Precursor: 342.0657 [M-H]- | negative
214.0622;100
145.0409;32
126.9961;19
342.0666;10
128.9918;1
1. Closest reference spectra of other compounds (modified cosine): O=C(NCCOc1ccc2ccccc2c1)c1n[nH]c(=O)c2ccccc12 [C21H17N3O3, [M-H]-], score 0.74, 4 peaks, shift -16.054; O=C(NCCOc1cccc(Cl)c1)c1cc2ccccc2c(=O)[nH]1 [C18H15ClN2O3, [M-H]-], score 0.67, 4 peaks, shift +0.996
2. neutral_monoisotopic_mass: 343.0724
3. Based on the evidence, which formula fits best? C17H14ClN3O3
4. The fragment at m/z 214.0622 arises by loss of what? C6H5ClO
5. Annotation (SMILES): O=C(NCCOc1ccc(Cl)cc1)c1n[nH]c(=O)c2ccccc12
6. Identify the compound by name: N-[2-(4-chlorophenoxy)ethyl]-4-oxo-3,4-dihydrophthalazine-1-carboxamide
7. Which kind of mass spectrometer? Bruker timsTOF Pro 2
8. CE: 20 eV
9. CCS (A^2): 186.2
